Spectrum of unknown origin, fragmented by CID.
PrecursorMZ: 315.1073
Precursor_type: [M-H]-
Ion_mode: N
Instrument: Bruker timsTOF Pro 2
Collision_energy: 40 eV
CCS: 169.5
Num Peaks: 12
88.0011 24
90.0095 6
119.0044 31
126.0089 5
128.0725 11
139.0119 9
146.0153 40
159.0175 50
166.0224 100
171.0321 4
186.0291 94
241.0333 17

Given [M-H]-, one obtains M = 315.1073 + 1.0073 = 316.1146 Da.
We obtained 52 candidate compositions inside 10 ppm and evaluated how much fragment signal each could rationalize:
C13H15F3N4O2 -0.4 ppm, 94%
C14H19F2N2O2P -2.0 ppm, 94%
C9H25N4O2PS2 -3.4 ppm, 92%
Tied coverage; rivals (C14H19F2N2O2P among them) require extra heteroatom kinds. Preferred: C13H15F3N4O2, -0.4 ppm, RDBE 7.
Identify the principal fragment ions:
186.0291 C7H3F3N3-, loss of C6H11NO2
166.0224 C7H2F2N3-, loss of C6H12FNO2
146.0153 C7HFN3-, loss of C6H13F2NO2
128.0725 C6H10NO2-, loss of C7H4F3N3
These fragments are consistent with N-[(2S)-1-hydroxy-3-methylbutan-2-yl]-3-(trifluoromethyl)imidazo[1,5-a]pyrazine-1-carboxamide, C13H15F3N4O2 (CC(C)C(CO)NC(=O)c1nc(C(F)(F)F)n2ccncc12).
